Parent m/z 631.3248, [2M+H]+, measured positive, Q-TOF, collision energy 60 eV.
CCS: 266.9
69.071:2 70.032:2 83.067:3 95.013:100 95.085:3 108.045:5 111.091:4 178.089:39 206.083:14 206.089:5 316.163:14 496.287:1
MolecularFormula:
C17H21N3O3
Calculate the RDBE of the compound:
9
Top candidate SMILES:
CC(c1noc(C2CCN(C(=O)c3ccoc3)CC2)n1)C1CC1
